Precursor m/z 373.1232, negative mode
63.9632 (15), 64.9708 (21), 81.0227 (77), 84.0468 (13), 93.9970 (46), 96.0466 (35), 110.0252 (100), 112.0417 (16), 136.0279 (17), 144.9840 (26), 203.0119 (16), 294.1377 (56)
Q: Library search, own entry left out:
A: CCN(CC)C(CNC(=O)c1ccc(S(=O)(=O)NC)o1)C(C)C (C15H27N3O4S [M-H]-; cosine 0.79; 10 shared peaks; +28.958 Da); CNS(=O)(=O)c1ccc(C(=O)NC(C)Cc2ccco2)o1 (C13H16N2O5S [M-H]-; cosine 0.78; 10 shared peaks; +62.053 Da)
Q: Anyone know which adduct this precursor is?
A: [M-H]-
Q: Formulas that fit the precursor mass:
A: C19H22N2O4S (+1.2 ppm), C16H23FN2O5S (-1.9 ppm), C16H20F6O3 (-3.2 ppm), C10H27N6O3PS2 (-5.1 ppm); 115 CHNOPSFCl formulas within 10 ppm
Q: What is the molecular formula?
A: C19H22N2O4S
Q: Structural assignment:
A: CNS(=O)(=O)c1ccc(C(=O)N2CC3CCCCC32c2ccccc2)o1
Q: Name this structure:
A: N-methyl-5-{6-phenyl-7-azabicyclo[4.2.0]octane-7-carbonyl}furan-2-sulfonamide
Q: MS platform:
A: Bruker timsTOF Pro 2
Q: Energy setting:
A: 40 eV
Q: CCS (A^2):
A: 185.1
